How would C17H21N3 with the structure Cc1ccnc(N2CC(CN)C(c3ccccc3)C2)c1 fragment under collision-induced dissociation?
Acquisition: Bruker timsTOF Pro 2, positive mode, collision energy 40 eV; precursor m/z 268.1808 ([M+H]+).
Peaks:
- high, > 30 %: 91.0548, 92.0502, 121.0764, 131.0859, 133.0770, 159.0923
- mid, 5–30 %: 116.0628, 128.0627, 129.0699, 144.0812, 160.0996, 209.1081
Ion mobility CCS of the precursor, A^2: 168.5
